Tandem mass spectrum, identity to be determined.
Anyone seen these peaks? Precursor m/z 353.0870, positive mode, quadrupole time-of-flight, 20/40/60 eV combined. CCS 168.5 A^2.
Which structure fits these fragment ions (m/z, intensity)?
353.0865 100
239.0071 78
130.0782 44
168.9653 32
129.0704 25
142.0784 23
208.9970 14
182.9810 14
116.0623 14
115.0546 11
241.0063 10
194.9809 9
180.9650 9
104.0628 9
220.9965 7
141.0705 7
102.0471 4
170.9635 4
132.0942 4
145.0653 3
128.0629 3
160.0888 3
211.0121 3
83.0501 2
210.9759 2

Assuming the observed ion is [M+H]+, M is 353.0870 - 1.0073 = 352.0797 Da.
Elemental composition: C16H21BrN2O2, +3.1 ppm, RDBE 7.
Observed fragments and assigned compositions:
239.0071 C11H12BrO+, loss of C5H10N2O
208.9970 C10H10Br+, loss of C6H12N2O2
182.9810 C8H8Br+, loss of C8H14N2O2
168.9653 C7H6Br+, loss of C9H16N2O2
142.0784 C11H10+, loss of C5H12BrN2O2
130.0782 C10H10+, loss of C6H12BrN2O2
129.0704 C10H9+, loss of C6H13BrN2O2
Likely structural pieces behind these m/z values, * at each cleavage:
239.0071 *C1(c2cccc(Br)c2)CCOCC1
Note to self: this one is O1CCC(C(=O)N2CCC(N)C2)(c2cccc(Br)c2)CC1, C16H21BrN2O2.
